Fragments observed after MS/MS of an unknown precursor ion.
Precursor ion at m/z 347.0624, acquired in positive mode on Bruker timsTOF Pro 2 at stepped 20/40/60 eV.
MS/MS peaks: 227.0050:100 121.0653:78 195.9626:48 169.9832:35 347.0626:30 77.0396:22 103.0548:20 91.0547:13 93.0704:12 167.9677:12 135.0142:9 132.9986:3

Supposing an [M+H]+ ion, M works out to 347.0624 - 1.0073 = 346.0551 Da.
formula_candidates=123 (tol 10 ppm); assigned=C17H15ClN2O2S; error=+2.4 ppm; rdbe=11
Top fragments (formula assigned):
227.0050 C9H8ClN2OS+, loss of C8H8O
195.9626 C8H3ClNOS+, loss of C9H13NO
169.9832 C7H5ClNS+, loss of C10H11NO2
121.0653 C8H9O+, loss of C9H7ClN2OS
103.0548 C8H7+, loss of C9H9ClN2O2S
91.0547 C7H7+, loss of C10H9ClN2O2S; benzyl/tropylium
77.0396 C6H5+, loss of C11H11ClN2O2S; phenyl
Best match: CC(c1cccc(O)c1)N(C)C(=O)c1sc2ncccc2c1Cl [C17H15ClN2O2S]
